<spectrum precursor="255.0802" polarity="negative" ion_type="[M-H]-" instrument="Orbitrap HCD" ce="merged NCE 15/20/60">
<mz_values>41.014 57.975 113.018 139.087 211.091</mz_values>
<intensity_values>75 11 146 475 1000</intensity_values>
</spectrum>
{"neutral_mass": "256.0882", "candidate_formulas": "C14H12F4 (-0.1 ppm), C10H18ClFO4 (-1.1 ppm), C11H16N2O3S (-2.7 ppm); 13 CHNOPSFCl formulas within 5 ppm", "formula": "C11H16N2O3S", "neutral_losses": "CO2 (carbon dioxide) to 211.091", "smiles": "N(C(=O)CC(C)(C)C)c1nc(CC(=O)O)cs1"}
